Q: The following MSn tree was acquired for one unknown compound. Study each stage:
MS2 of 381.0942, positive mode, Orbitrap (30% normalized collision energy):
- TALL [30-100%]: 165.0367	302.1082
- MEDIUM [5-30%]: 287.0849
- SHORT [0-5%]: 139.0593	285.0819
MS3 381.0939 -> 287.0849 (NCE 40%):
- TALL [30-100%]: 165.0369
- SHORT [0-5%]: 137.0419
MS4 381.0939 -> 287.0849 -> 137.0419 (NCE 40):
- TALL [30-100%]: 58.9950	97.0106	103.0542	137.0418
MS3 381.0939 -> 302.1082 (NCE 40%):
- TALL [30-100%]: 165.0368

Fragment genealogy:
C17H21N2O4S2+ -(C2H6O2S)-> C15H15N2O2S+ -(C7H6N2O2)-> C8H9S+
C17H21N2O4S2+ -(CH3O2S)-> C16H18N2O2S+
Adduct:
[M+H]+
Predicted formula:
C17H20N2O4S2
Resolved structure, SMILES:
COc1ccc(NC(=O)c2csc3c2CCCC3)cc1NS(C)(=O)=O
